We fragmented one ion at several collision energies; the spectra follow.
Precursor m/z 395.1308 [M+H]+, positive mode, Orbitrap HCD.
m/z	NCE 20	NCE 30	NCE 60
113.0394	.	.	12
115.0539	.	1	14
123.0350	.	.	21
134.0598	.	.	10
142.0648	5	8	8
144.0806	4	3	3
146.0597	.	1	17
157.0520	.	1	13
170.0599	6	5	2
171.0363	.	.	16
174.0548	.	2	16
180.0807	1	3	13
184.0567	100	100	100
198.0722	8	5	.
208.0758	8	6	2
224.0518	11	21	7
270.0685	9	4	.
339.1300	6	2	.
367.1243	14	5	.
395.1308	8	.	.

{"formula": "C21H16F2N4O2", "smiles": "Cc1c(C(=O)Nc2cccc3ccccc23)nnn1-c1ccc(OC(F)F)cc1"}
